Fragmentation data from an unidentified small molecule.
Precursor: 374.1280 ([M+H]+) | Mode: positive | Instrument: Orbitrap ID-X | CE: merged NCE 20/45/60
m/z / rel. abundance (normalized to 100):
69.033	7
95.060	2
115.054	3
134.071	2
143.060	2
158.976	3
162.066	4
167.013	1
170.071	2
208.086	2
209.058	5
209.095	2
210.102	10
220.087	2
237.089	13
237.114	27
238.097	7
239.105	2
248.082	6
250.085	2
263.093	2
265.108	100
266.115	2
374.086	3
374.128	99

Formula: C17H19N5O3S
Groups: sulfonamide, benzene ring, pyrazole, pyrimidine
Smiles: CN(C)S(=O)(=O)N1CCc2c(nc3cc(-c4ccccc4)[nH]n3c2=O)C1
Name: N~6~,N~6~-DIMETHYL-9-OXO-2-PHENYL-5,7,8,9-TETRAHYDROPYRAZOLO[1,5-A]PYRIDO[3,4-D]PYRIMIDINE-6(1H)-SULFONAMIDE
